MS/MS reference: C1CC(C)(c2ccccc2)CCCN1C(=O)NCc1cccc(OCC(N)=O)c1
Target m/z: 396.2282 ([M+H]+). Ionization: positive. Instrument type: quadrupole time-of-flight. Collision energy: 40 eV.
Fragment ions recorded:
83.087:3 91.055:7 105.071:16 107.050:4 112.113:7 117.070:5 131.086:7 145.102:4 164.071:10 171.118:2 190.160:100 216.139:9
